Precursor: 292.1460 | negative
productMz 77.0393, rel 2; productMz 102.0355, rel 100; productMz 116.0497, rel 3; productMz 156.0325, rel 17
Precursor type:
[M-H]-
From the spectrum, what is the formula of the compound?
C18H19N3O
Precursor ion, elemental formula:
C18H18N3O-
Putative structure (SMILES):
CC(NC(=O)NC(C)c1ccc(C#N)cc1)c1ccccc1
MS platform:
Bruker timsTOF Pro 2
Collision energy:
40 eV
Collision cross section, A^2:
176.0
